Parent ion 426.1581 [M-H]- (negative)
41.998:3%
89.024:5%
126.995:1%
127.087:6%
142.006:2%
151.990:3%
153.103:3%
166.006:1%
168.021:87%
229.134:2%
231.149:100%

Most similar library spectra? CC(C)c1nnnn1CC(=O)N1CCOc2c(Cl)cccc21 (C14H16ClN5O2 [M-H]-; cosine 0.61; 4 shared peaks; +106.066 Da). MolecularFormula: C23H26ClN3O3. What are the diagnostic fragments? 41.998 = cyanate. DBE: 12. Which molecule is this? 1-(6-CHLORO-3,4-DIHYDRO-2H-1,4-BENZOXAZINE-4-CARBONYL)-N-(1-PHENYLETHYL)PIPERIDINE-4-CARBOXAMIDE. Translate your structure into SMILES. C(=O)(N1CCC(C(=O)NC(C)c2ccccc2)CC1)N1CCOc2ccc(Cl)cc21. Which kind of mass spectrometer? Orbitrap ID-X, MSn scans merged into one pseudo-MS2. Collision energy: stepped or merged NCE 20/30/40/60.
